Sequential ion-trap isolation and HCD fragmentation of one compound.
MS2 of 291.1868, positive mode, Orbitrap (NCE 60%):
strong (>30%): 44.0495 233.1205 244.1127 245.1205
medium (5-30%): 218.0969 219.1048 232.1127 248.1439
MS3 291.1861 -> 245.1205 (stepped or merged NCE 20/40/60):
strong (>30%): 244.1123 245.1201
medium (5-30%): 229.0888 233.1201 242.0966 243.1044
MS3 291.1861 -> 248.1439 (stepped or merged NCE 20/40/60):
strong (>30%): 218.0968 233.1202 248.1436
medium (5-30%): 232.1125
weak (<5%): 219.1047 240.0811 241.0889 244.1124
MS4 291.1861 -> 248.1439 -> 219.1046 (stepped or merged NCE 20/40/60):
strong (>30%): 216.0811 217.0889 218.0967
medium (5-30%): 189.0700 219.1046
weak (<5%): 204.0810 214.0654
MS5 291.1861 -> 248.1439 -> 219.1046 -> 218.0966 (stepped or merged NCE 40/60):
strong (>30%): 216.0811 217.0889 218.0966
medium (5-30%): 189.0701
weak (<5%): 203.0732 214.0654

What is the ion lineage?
C20H23N2+ -(C2H8N)-> C18H15N+
C20H23N2+ -(C2H5N)-> C18H18N+ -(C2H5)-> C16H13N+ -(H)-> C16H12N+
1. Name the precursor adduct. [M+H]+
2. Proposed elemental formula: C20H22N2
3. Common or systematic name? Azatadine
4. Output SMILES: c12cccnc1C(=C1CCN(C)CC1)c1ccccc1CC2
